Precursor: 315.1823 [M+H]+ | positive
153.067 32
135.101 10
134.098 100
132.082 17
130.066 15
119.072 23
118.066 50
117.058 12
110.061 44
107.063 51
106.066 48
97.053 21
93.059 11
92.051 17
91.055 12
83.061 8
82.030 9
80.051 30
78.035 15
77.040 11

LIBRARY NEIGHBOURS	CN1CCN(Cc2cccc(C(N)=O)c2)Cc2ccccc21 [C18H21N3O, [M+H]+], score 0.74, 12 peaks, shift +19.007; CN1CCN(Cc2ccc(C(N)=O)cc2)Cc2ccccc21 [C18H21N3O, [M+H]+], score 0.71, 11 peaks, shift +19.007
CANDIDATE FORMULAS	C11H28Cl2N6 (-0.7 ppm), C14H23FN4O3 (-1.3 ppm), C17H22N4O2 (+2.4 ppm), C15H27N2O3P (-2.9 ppm); 28 CHNOPSFCl formulas within 10 ppm
FORMULA	C17H22N4O2
SMILES	Cc1cc(CCNC(=O)N2CC(C)(C)C2c2cccnc2)on1
INSTRUMENT	Bruker timsTOF Pro 2
COLLISION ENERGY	60 eV
CCS	170.1
